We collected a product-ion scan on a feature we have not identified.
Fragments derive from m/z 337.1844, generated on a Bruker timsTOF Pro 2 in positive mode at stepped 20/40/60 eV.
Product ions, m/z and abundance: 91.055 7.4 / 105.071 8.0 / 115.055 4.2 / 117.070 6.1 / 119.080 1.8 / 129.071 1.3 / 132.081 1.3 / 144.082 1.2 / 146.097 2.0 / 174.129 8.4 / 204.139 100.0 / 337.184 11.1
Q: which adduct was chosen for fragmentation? [M+H]+. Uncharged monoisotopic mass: 336.1762. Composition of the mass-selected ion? C17H23F2N4O+. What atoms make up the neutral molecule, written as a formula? C17H22F2N4O. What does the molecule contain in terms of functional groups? tertiary amine, benzene ring, morpholine. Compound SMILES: C1(c2ccccc2)OCC(C)N(Cc2ncnn2CC(F)F)C1C.
